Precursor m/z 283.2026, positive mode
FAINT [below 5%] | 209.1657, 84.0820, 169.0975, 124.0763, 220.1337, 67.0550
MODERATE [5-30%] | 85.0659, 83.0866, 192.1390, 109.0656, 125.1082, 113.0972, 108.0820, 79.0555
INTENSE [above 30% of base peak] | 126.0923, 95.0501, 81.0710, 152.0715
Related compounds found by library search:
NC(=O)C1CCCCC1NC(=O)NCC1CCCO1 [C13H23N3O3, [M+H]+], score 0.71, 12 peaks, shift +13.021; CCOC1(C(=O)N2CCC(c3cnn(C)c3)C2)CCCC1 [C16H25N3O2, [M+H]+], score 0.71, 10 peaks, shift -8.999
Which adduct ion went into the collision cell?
[M+H]+
MolecularFormula:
C15H26N2O3
Identify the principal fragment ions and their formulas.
126.0923 C7H12NO+, 95.0501 C6H7O+, 81.0710 C6H9+
Elucidated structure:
CCOC1(C(=O)NC2CCCC(C(N)=O)C2)CCCC1
Instrument:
Bruker timsTOF Pro 2
Collision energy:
40 eV
